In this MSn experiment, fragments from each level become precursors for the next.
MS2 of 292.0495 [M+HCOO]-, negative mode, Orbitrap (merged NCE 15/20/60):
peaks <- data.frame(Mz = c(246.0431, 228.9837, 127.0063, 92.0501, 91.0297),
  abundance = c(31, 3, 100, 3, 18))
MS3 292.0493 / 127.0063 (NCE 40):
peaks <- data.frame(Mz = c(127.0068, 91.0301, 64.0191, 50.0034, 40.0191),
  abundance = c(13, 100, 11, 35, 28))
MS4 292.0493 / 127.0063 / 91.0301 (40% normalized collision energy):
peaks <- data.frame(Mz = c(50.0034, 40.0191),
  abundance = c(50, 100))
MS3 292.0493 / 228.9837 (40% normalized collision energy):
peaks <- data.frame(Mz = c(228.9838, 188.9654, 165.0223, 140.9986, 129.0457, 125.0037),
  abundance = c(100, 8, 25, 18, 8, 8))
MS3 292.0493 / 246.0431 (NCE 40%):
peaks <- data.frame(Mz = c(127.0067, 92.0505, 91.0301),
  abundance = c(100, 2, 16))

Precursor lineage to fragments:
C13H11ClN3O3-, minus C8H7NO3 gives C5H4ClN2-, minus ClH gives C5H3N2-
C13H11ClN3O3-, minus CH2O2 gives C12H9ClN3O-
formula	C12H10ClN3O
class	Pyridines and derivatives / Halopyridines
smiles	O=C(Nc1ccccc1)Nc1ccnc(Cl)c1
name	Forchlorfenuron
